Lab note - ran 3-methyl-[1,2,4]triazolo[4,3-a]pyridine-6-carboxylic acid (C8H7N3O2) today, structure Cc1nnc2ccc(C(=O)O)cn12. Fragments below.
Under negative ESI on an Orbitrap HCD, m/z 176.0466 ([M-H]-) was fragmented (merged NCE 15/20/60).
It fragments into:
Product m/z  rel_int (%)
50.003       10
88.019       3
89.027       3
91.030       23
132.056      100
176.046      14
